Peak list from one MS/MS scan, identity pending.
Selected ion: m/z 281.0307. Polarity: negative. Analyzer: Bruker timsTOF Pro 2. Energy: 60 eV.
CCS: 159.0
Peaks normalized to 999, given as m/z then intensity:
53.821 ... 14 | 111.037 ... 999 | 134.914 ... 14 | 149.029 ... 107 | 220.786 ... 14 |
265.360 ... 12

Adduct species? [M-H]-
Give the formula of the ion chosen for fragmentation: C13H8ClF2N2O-
Neutral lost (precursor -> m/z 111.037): C8H4ClFO
Write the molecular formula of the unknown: C13H9ClF2N2O
Can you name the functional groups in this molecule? amide; benzene ring; pyridine; aryl fluoride; aryl chloride
Compound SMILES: O=C(Cc1ccc(F)cc1Cl)Nc1ccncc1F
